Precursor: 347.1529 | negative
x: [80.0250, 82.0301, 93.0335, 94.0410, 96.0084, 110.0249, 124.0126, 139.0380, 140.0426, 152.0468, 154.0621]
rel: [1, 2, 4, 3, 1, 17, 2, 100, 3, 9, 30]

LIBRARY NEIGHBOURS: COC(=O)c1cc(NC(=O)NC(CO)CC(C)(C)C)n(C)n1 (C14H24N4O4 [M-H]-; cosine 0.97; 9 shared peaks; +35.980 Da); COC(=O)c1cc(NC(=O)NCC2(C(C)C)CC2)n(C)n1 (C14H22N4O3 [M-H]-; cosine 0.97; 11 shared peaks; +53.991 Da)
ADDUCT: [M-H]-
FORMULA: C17H21FN4O3
SMILES: COC(=O)c1cc(NC(=O)NCC(C)(C)c2ccccc2F)n(C)n1
INSTRUMENT: Bruker timsTOF Pro 2
COLLISION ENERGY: 60 eV
CCS: 192.2
